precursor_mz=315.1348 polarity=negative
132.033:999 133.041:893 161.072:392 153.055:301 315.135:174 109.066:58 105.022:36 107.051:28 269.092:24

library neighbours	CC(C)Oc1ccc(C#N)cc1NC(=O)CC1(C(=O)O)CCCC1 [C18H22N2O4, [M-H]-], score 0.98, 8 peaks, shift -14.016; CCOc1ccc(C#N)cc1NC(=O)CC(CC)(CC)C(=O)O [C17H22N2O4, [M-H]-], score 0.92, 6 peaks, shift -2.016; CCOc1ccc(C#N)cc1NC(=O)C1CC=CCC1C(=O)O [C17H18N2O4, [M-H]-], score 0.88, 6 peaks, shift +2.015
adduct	[M-H]-
candidate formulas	C17H20N2O4 (-0.7 ppm), C10H17FN8O3 (+4.1 ppm), C14H21FN2O5 (-4.3 ppm); 46 CHNOPSFCl formulas within 10 ppm
formula	C17H20N2O4
fragments	161.072 C9H9N2O-; 133.041 C7H5N2O-; 132.033 C7H4N2O-
rdbe	9
smiles	CCOc1ccc(C#N)cc1NC(=O)CC1(C(=O)O)CCCC1
name	1-{[(5-cyano-2-ethoxyphenyl)carbamoyl]methyl}cyclopentane-1-carboxylic acid
instrument	Bruker timsTOF Pro 2
collision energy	stepped 20/40/60 eV
ccs	174.8
